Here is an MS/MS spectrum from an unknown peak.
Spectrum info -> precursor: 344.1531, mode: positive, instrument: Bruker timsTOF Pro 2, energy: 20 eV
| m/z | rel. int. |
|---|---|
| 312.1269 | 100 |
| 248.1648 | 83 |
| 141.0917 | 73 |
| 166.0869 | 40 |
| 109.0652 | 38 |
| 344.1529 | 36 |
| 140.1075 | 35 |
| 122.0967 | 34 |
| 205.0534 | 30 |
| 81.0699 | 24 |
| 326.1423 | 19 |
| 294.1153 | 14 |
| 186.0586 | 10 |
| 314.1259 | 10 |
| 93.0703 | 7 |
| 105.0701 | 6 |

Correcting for [M+H]+, the parent compound comes out at 344.1531 - 1.0073 = 343.1458 Da.
Of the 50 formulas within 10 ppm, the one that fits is C16H25NO5S (+1.4 ppm, RDBE 5).
Peak-by-peak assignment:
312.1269 C15H22NO4S+, loss of methanol (CH4O)
205.0534 C8H13O4S+, loss of C8H13NO
141.0917 C8H13O2+, loss of C8H13NO3S
140.1075 C8H14NO+, loss of C8H12O4S
122.0967 C8H12N+, loss of C8H14O5S
109.0652 C7H9O+, loss of C9H17NO4S
81.0699 C6H9+, loss of C10H17NO5S
This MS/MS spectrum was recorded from COC(=O)C1CCCCC1S(=O)(=O)N1CC2CC3CC2C1C3O, which has the formula C16H25NO5S.
